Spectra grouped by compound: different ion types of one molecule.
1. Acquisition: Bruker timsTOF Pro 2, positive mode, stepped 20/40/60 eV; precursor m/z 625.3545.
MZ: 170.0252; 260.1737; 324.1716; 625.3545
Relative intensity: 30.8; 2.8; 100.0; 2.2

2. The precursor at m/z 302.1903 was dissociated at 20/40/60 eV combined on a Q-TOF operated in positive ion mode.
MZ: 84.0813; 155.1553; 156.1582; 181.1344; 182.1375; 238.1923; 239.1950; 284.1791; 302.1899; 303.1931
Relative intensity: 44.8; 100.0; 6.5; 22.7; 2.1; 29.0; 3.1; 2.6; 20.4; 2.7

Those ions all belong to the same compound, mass 301.1826 from 625.3545 as [2M+Na]+; 301.1830 from 302.1903 as [M+H]+.
formula: C14H27N3O2S
fragments: from the [2M+Na]+ precursor, 324.1716 C14H27N3NaO2S+; 170.0252 C5H9NNaO2S+
smiles: CC(CS(C)=O)NC(=O)N1CCC(CN2CCCC2)C1
